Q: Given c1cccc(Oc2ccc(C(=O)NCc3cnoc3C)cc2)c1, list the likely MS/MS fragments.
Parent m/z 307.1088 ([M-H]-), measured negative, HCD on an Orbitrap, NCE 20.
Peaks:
strong (above 30% of base peak): m/z 82.0291 212.0705
medium (5-30%): m/z 41.9980 94.0291
